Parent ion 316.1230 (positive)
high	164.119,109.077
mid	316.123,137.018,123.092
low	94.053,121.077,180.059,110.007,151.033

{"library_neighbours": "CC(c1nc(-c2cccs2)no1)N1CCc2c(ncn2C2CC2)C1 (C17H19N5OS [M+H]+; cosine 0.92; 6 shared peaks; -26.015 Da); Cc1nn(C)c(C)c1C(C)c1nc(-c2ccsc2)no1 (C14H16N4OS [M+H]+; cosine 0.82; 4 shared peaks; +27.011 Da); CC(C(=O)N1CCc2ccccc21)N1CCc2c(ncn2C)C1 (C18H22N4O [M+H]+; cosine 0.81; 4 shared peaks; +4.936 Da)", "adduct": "[M+H]+", "candidate_formulas": "C10H20F2N3O4P (-0.7 ppm), C15H17N5OS (+1.1 ppm), C11H22FNO6S (+1.7 ppm), C14H21NO5S (+5.3 ppm); 42 CHNOPSFCl formulas within 10 ppm", "formula": "C15H17N5OS", "groups": "tertiary amine; thiophene; imidazole", "smiles": "C1c2ncn(C)c2CCN1C(C)c1nc(-c2cccs2)no1", "instrument": "Bruker timsTOF Pro 2", "collision_energy": "20/40/60 eV combined", "ccs": "164.2"}
